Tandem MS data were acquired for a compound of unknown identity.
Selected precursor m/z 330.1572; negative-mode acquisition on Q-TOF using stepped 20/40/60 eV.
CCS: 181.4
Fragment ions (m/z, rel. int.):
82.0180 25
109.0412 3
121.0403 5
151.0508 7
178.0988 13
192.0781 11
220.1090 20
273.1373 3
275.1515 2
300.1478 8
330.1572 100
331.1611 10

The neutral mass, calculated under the [M-H]- assumption, is 330.1572 + 1.0073 = 331.1645 Da.
Within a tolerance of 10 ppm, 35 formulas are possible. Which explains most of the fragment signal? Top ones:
C16H21N5O3 +0.1 ppm, 91%
C11H22ClN9O +2.7 ppm, 91%
C10H22N9O2P +3.2 ppm, 91%
Tie-break: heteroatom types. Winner C16H21N5O3 (+0.1 ppm, RDBE 9); runner-up C11H22ClN9O needs more element kinds.
The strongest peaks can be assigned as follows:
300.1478 C15H18N5O2-, loss of formaldehyde (CH2O)
220.1090 C11H14N3O2-, loss of C5H6N2O
192.0781 C9H10N3O2-, loss of C7H10N2O
178.0988 C9H12N3O-, loss of C7H8N2O2
151.0508 C7H7N2O2-, loss of C9H13N3O
121.0403 C6H5N2O-, loss of C10H15N3O2
Candidate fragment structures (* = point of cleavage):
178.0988 *NC(=O)c1cn(CC)nc1C1CC1
151.0508 *C1COCC1Oc1cn[nH]c1
121.0403 *C(=O)c1cn(CC)nc1*
Compound: CCn1cc(C(=O)NC2COCC2Oc2cn[nH]c2)c(C2CC2)n1; Formula: C16H21N5O3
